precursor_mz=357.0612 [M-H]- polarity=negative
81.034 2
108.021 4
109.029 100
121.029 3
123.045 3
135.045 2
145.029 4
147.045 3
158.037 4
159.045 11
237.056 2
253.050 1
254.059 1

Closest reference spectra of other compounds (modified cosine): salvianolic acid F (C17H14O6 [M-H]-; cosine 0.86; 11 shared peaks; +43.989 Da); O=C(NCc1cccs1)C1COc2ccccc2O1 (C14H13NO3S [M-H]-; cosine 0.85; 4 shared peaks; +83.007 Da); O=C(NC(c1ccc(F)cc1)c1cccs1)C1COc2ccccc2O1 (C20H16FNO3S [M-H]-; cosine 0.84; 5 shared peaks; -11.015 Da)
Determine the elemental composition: C18H14O8
Formula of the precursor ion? C18H13O8-
Note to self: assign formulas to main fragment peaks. 159.045 C10H7O2-; 158.037 C10H6O2-; 145.029 C9H5O2-; 109.029 C6H5O2-; 108.021 C6H4O2-
Class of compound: Stilbenes
Structure, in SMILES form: O=C(O)C=Cc1ccc(O)c(O)c1C(=Cc1ccc(O)c(O)c1)C(=O)O
Which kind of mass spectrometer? Orbitrap ID-X
Energy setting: NCE 60%
